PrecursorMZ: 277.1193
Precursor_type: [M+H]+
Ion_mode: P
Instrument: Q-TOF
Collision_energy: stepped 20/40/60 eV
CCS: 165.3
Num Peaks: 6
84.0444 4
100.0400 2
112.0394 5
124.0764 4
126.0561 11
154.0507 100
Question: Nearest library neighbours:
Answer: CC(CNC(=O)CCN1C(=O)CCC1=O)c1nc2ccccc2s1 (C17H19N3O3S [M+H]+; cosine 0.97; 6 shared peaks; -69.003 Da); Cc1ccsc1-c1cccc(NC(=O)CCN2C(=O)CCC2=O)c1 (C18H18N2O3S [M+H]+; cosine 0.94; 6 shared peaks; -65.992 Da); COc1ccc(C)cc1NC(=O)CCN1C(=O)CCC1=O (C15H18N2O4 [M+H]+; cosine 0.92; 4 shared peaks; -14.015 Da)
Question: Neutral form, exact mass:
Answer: 276.1110
Question: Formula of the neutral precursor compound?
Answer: C14H16N2O4
Question: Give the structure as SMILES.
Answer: COc1cccc(NC(=O)CCN2C(=O)CCC2=O)c1
